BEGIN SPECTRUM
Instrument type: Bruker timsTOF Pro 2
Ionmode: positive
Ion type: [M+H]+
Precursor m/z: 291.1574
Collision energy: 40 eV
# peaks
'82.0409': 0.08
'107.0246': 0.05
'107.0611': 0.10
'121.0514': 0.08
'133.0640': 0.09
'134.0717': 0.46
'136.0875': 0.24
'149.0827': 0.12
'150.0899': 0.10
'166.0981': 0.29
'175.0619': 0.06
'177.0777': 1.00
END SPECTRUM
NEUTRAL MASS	290.1491
FORMULA	C13H18N6O2
RDBE	8
GROUPS	methoxy, aniline nitrogen
SMILES	COCc1nc2n(n1)CCCC2Nc1nc(C2CC2)no1
NAME	3-cyclopropyl-N-[2-(methoxymethyl)-5H,6H,7H,8H-[1,2,4]triazolo[1,5-a]pyridin-8-yl]-1,2,4-oxadiazol-5-amine
